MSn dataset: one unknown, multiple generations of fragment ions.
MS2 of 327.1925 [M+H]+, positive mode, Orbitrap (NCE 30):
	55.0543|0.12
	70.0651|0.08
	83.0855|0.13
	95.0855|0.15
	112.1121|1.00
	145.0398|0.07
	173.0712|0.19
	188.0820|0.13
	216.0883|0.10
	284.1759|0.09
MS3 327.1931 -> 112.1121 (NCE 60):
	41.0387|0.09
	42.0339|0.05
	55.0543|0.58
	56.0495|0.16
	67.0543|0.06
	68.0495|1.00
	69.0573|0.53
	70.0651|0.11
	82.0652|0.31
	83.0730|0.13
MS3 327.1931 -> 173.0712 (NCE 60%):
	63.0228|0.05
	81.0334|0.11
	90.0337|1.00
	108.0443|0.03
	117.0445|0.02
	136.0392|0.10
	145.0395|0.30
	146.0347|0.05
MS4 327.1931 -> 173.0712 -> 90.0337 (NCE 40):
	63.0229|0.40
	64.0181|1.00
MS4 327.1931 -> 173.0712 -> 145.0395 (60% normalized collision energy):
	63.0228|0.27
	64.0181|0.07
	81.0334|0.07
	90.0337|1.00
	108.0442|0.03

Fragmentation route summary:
C17H23N6O+ -(C10H9N5O)-> C7H14N+
C17H23N6O+ -(C7H14N4)-> C10H9N2O+ -(C4H5NO)-> C6H4N+
C17H23N6O+ -(C7H14N4)-> C10H9N2O+ -(C2H4)-> C8H5N2O+
{"formula": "C17H22N6O", "smiles": "CCn1nnnc1-c1cccc(NC(=O)N2CCC(C3CC3)C2)c1"}
